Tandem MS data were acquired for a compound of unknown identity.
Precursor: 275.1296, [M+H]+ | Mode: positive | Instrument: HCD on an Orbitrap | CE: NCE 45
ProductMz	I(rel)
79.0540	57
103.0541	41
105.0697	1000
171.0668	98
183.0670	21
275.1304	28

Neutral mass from [M+H]+: 275.1296 - 1.0073 = 274.1223 Da.
Tolerance 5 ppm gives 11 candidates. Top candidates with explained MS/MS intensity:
C14H23FS2 -0.7 ppm, 97%
C17H14N4 +1.7 ppm, 100%
C14H15FN4O -2.4 ppm, 100%
C7H12F2N10 +3.2 ppm, 100%
Result: C17H14N4 (+1.7 ppm, RDBE 13). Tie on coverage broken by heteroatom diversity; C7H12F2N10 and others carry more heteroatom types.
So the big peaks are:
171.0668 C9H7N4+, loss of C8H8
105.0697 C8H9+, loss of C9H6N4
103.0541 C8H7+, loss of C9H8N4
79.0540 C6H7+, loss of C11H8N4
Interpreted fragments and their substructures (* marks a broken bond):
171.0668 *Nc1ncnc2ccc(C#N)cc12
105.0697 *CCc1ccccc1
103.0541 *CCc1ccccc1
79.0540 *c1ccccc1
Which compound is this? Senexin A, C17H14N4, SMILES N#Cc1ccc2ncnc(NCCc3ccccc3)c2c1.
